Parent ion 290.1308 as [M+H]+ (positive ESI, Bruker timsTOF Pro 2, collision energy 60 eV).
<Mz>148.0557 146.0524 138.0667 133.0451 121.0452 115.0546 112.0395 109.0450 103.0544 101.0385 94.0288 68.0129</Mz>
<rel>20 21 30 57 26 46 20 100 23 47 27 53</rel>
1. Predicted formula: C15H16FN3O2
2. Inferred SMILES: Cc1nc(O)cc(N2CCOC(c3ccccc3F)C2)n1
3. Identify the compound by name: 6-[2-(2-fluorophenyl)morpholin-4-yl]-2-methylpyrimidin-4-ol
